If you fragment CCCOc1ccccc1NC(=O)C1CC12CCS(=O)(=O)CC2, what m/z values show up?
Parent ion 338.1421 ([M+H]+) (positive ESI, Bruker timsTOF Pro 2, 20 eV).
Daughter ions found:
93.071	50
110.061	6
152.108	75
159.048	64
187.043	43
296.096	8
320.133	8
338.143	100
Collision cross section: 178.4
